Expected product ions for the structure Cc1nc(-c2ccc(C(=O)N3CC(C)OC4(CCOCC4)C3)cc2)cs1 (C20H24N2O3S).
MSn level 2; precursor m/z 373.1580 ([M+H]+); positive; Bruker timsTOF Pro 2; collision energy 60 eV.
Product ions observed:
Peak m/z | height
:--- | :---
89.039 | 11
130.065 | 3
133.011 | 17
147.028 | 3
159.015 | 5
173.030 | 5
174.038 | 100
202.033 | 32
CCS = 196.0
